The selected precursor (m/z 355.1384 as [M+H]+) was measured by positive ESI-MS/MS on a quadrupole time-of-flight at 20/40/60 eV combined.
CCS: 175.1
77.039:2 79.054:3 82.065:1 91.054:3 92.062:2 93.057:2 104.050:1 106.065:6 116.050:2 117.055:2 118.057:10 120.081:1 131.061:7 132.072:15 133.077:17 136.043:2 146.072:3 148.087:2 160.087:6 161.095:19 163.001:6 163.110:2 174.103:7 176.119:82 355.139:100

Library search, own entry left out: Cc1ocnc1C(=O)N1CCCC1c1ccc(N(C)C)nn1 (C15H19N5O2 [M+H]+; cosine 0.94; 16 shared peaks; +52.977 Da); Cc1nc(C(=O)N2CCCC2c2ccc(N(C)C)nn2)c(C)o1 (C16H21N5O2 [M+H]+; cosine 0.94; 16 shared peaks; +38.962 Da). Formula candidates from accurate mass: C16H17F3N4O2 (+2.2 ppm), C10H19FN6O7 (+3.4 ppm), C11H15F5N8 (-8.1 ppm); 83 CHNOPSFCl formulas within 10 ppm. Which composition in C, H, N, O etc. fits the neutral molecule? C16H17F3N4O2. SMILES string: O=C(c1ccoc1C(F)(F)F)N1CCCC1c1ccc(N(C)C)nn1.
